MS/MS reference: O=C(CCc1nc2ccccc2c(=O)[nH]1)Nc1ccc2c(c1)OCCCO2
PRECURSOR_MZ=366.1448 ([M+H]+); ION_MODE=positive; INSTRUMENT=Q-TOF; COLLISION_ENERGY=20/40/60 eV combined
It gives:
<5%: [92.0499 120.0447 130.0654 155.0606 166.0866]
5-30%: [132.0448 366.1458]
>30%: [173.0716 201.0665]
